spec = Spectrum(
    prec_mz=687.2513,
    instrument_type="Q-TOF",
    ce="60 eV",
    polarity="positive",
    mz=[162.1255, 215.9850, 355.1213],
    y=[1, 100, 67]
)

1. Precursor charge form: [2M+Na]+
2. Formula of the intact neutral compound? C16H20N4O2S
3. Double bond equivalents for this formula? 9
4. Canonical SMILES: CC1CC2CCCCC2N1C(=O)Nc1nnc(-c2ccco2)s1
